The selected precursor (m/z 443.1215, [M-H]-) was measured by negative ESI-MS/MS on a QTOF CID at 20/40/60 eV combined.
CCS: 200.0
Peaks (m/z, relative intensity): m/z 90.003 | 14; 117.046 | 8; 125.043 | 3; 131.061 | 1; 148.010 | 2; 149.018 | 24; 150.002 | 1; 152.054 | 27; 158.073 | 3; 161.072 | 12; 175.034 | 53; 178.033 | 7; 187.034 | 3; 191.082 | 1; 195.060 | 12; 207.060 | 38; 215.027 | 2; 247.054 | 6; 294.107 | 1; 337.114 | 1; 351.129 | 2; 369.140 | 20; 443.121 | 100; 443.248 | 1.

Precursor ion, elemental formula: C21H23N4O3S2-
Assignment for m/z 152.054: C8H10NS-
Loss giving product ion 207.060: C11H12N2O2S
Chemical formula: C21H24N4O3S2
Identify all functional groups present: amide, methoxy, thioether, benzene ring, thiophene, imidazole
Any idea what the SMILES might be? COCCn1c(SCC(=O)Nc2sc3c(c2C(N)=O)CCCC3)nc2ccccc21
